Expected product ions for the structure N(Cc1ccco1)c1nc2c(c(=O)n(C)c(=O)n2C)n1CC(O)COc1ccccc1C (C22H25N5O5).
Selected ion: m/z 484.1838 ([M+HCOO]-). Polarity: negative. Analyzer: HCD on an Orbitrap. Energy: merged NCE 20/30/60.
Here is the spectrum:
97.0291 63
107.0499 999
193.0606 22
250.0943 33
330.1206 27
438.1778 227
